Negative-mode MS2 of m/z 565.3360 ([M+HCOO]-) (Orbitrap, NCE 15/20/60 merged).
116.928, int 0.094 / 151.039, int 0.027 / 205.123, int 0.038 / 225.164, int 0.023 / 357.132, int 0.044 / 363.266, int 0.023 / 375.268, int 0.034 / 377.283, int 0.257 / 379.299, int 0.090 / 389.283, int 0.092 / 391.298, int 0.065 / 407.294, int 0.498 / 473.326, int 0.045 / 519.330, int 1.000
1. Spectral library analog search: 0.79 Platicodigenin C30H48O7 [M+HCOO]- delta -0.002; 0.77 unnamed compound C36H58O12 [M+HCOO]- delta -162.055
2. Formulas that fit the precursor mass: C27H51ClFN2O2P (+3.3 ppm), C21H44F4N6O4 (+3.4 ppm), C30H48O7 (-4.2 ppm), C26H44F4N4O2 (-4.3 ppm), C34H45FO3 (+4.8 ppm); 51 CHNOPSFCl formulas within 5 ppm
3. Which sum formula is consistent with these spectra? C30H48O7
4. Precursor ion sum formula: C31H49O9-
5. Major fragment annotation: 519.330 C30H47O7-; 473.326 C29H45O5-; 407.294 C28H39O2-; 379.299 C27H39O-; 377.283 C27H37O-
6. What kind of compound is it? Prenol lipids / Triterpenoids
7. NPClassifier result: Terpenoids > Triterpenoids > Oleanane triterpenoids
8. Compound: Bellericagenin B
9. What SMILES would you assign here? C12=CCC3C4(C)CC(O)C(O)C(CO)(CO)C4CCC3(C)C1(C)CCC1(C(=O)O)CCC(C)(C)C(O)C21
